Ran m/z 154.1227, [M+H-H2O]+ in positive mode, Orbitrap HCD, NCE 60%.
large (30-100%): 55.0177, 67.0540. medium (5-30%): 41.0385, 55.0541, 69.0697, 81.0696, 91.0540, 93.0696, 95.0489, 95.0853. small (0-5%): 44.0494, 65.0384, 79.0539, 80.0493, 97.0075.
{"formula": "C9H17NO2", "fragments": "95.0853 C7H11+; 67.0540 C5H7+; 55.0177 C3H3O+", "rdbe": "2", "name": "gabapentin", "smiles": "NCC1(CC(=O)O)CCCCC1"}
